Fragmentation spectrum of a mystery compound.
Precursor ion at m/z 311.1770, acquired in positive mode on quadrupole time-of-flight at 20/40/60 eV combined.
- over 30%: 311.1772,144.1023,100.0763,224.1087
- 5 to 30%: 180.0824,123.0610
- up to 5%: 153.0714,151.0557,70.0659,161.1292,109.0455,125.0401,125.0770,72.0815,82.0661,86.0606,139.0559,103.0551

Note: [M+H]+ assumed; M = 311.1770 - 1.0073 = 310.1697 Da.
Note: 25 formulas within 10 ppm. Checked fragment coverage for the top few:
C16H23FN2O3 +1.5 ppm, 100%
C19H22N2O2 +5.1 ppm, 91%
C9H20F2N8O2 +6.4 ppm, 92%
The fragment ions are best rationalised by C16H23FN2O3 (delta +1.5 ppm, RDBE 6).
MS2 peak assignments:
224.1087 C12H15FNO2+, loss of morpholine (C4H9NO)
180.0824 C10H11FNO+, loss of C6H13NO2
144.1023 C7H14NO2+, loss of C9H10FNO
123.0610 C8H8F+, loss of C8H16N2O3
100.0763 C5H10NO+, loss of C11H14FNO2; methylene-morpholinium
For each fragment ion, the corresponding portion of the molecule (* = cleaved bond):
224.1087 *CC(O)CN1CCOc2cccc(F)c2C1
180.0824 *CN1CCOc2cccc(F)c2C1
144.1023 *CC(O)CN1CCOCC1
100.0763 *CN1CCOCC1
Result: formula C16H23FN2O3, SMILES OC(CN1CCOCC1)CN1CCOc2cccc(F)c2C1
